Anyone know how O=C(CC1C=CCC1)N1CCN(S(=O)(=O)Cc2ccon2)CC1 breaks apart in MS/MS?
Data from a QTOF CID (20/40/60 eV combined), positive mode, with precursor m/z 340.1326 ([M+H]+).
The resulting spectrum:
#mz	rel. int.	Annotation
79.054	3	C6H7+
81.070	9	C6H9+
85.076	7	C4H9N2+
86.084	3	C4H10N2+
87.092	20	C4H11N2+
99.092	3	C5H11N2+
109.065	4	C7H9O+
232.076	100	C8H14N3O3S+
258.055	3	C9H12N3O4S+
340.133	81	C15H22N3O4S+
